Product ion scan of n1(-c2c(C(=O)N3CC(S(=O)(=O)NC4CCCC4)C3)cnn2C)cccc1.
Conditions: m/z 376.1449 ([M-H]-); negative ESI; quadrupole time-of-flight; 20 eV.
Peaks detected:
mass/charge  RA           annotation
376.145      1.00         C17H22N5O3S-
312.183      0.77
245.140      0.07
189.077      0.03         C9H9N4O-
188.119      0.08
148.043      0.14         C5H10NO2S-
146.072      0.19         C8H8N3-
79.030       0.03         C4H3N2-
Ion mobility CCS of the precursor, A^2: 193.9
